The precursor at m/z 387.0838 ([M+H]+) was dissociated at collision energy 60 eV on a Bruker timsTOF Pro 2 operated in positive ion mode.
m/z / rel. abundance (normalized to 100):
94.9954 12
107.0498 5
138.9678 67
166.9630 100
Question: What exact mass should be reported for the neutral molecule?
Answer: 386.0759
Question: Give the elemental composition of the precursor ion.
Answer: C19H19N2O3S2+
Question: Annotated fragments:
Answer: 166.9630 C7H3OS2+; 138.9678 C6H3S2+; 107.0498 C7H7O+
Question: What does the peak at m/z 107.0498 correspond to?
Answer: C7H7O+
Question: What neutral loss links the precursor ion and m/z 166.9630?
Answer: C12H16N2O2
Question: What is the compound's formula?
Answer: C19H18N2O3S2
Question: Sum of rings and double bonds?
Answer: 12
Question: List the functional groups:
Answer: carboxylic acid, amide, tertiary amine, benzene ring, piperazine, thiophene
Question: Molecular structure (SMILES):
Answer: O=C(O)c1ccc(CN2CCN(C(=O)c3cc4sccc4s3)CC2)cc1
Question: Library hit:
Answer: 4-[(4-{thieno[3,2-b]thiophene-2-carbonyl}piperazin-1-yl)methyl]benzoic acid
